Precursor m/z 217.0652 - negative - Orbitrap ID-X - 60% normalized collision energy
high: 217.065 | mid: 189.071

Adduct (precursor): [M-H]-
Monoisotopic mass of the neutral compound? 218.0732
Report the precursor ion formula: C16H9O-
Write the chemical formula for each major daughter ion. 189.071 C15H9-
m/z 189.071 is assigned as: C15H9-
Which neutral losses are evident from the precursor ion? CO (carbon monoxide) to 189.071
What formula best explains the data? C16H10O
RDBE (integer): 12
Compound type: Pyrenes
functional_groups: phenol, benzene ring
Assigned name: 1-HYDROXYPYRENE
Translate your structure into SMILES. Oc1ccc2ccc3cccc4ccc1c2c34
